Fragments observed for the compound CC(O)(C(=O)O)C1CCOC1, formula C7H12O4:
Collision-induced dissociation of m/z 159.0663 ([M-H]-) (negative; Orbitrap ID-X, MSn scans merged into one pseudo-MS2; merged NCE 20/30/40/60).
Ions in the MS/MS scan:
41.0030 15 | 71.0500 2 | 83.0500 62 | 95.0500 8 | 101.0605 5 | 111.0450 2 | 113.0606 65 | 159.0661 100
